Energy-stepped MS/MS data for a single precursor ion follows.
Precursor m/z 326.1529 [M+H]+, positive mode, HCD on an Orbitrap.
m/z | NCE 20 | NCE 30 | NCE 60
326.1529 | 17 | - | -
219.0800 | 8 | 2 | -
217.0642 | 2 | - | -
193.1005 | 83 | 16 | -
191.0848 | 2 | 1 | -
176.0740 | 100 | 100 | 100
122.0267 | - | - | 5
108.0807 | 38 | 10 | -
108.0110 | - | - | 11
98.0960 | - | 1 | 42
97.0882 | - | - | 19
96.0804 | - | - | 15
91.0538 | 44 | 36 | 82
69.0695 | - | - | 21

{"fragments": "193.1005 C7H17N2O2S+; 176.0740 C7H14NO2S+; 108.0807 C7H10N+; 108.0110 C2H6NO2S+; 98.0960 C6H12N+; 97.0882 C6H11N+; 96.0804 C6H10N+; 91.0538 C7H7+", "formula": "C15H23N3O3S", "smiles": "CS(=O)(=O)N1CCC(CNC(=O)NCc2ccccc2)CC1"}
